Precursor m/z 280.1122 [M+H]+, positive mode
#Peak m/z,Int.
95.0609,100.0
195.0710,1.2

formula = C13H17N3O2S
smiles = CCc1ccccc1S(=O)(=O)NC(C)c1cc[nH]n1
instrument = Bruker timsTOF Pro 2
collision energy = 20 eV
ccs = 235.3
